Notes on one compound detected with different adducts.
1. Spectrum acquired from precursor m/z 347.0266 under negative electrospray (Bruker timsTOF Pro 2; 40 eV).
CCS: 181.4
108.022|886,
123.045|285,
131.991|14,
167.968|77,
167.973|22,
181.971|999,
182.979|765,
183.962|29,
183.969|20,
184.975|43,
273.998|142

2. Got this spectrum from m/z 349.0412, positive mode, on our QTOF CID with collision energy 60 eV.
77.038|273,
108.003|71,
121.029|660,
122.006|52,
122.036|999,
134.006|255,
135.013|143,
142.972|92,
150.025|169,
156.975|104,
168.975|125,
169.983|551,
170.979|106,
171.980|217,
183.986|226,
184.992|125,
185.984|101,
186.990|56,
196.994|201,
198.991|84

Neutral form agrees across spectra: 348.0339 from 347.0266 as [M-H]-, 348.0339 from 349.0412 as [M+H]+.
formula	C16H13ClN2O3S
fragments	from the [M-H]- precursor, 182.979 C7H4ClN2S-, 181.971 C7H3ClN2S-, 167.968 C7H3ClNS-, 123.045 C7H7O2-
name	N-(6-chloro-1,3-benzothiazol-2-yl)-2-(2-methoxyphenoxy)acetamide
smiles	COc1ccccc1OCC(=O)Nc1nc2ccc(Cl)cc2s1
